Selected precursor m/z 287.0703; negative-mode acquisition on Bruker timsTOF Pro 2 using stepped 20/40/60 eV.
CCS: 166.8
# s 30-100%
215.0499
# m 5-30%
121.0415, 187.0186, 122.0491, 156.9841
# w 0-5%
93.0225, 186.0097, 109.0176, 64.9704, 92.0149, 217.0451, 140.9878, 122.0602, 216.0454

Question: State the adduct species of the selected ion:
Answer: [M-H]-
Question: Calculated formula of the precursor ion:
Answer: C11H15N2O5S-
Question: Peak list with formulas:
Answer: 215.0499 C8H11N2O3S-; 187.0186 C6H7N2O3S-; 156.9841 C5H3NO3S-; 93.0225 C5H3NO-
Question: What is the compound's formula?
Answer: C11H16N2O5S
Question: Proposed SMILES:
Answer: CCOc1ccc(S(=O)(=O)N(C)CCC(=O)O)cn1
